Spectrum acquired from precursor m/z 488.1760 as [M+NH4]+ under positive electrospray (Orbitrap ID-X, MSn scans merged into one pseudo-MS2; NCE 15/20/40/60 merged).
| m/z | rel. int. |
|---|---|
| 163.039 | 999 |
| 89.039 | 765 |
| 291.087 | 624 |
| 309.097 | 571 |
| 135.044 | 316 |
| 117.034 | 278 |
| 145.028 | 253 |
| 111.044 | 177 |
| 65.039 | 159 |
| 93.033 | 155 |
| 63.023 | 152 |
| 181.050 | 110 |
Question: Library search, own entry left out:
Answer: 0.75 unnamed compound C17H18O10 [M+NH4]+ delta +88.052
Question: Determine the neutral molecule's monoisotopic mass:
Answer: 470.1424
Question: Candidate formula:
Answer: C21H26O12
Question: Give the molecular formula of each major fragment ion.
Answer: 309.097 C15H17O7+, 291.087 C15H15O6+, 163.039 C9H7O3+, 145.028 C9H5O2+, 135.044 C8H7O2+, 117.034 C8H5O+, 111.044 C6H7O2+, 89.039 C7H5+
Question: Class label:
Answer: Hydroxycinnamic acids and derivatives
Question: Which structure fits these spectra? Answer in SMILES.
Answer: O=C(C=Cc1ccc(O)c(O)c1)OC1C(O)C=CC(OC2OC(CO)C(O)C(O)C2O)C1O
